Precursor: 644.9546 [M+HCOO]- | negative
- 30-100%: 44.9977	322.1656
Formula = C25H19Br2ClN4O2
Name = eIF4A3-IN-2
Smiles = O=C(c1cnn2cc(Br)ccc12)N1CCN(C(=O)c2ccc(Br)cc2)C(c2ccc(Cl)cc2)C1
Instrument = Orbitrap ID-X
Collision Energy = NCE 15/20/60 merged
